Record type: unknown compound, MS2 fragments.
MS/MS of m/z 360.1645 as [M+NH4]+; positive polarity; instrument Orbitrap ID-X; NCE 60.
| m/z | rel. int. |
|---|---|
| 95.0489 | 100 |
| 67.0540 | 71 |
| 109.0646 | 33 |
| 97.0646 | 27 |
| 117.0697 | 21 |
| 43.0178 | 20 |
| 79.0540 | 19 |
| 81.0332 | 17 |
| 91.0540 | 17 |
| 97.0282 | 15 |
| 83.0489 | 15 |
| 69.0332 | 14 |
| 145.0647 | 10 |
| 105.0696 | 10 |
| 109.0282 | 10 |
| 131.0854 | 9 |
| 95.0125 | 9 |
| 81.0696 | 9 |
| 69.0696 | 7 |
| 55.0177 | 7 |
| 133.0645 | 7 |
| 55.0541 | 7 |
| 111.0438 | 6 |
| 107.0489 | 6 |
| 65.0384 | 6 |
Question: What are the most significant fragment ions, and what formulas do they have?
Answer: 109.0646 C7H9O+, 97.0646 C6H9O+, 95.0489 C6H7O+, 91.0540 C7H7+, 81.0332 C5H5O+, 79.0540 C6H7+, 67.0540 C5H7+, 43.0178 C2H3O+
Question: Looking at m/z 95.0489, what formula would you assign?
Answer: C6H7O+
Question: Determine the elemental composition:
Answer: C16H22O8
Question: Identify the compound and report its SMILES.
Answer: CC(=O)OC(C)C(C=CC(O)C(O)C1CC=CC(=O)O1)OC(C)=O
Question: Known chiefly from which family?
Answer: Lamiaceae
